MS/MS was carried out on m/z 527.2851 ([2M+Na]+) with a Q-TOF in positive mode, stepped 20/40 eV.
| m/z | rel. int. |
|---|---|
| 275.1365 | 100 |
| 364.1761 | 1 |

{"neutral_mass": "252.1474", "formula": "C13H20N2O3", "fragments": "275.1365 C13H20N2NaO3+", "rdbe": "5"}
